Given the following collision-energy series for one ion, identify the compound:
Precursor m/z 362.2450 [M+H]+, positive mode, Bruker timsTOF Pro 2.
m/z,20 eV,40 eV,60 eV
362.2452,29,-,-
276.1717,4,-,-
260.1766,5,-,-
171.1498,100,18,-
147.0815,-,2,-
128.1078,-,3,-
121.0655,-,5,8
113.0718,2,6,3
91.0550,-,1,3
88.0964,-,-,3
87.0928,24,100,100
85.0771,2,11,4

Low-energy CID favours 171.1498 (C9H19N2O+), whereas high-energy CID favours 87.0928 (C4H11N2+).
Q: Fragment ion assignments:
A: 171.1498 C9H19N2O+; 87.0928 C4H11N2+; 85.0771 C4H9N2+
Q: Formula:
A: C20H31N3O3
Q: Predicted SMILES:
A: COc1cccc(CCCNC(=O)N2CCN(C(=O)C(C)(C)C)CC2)c1
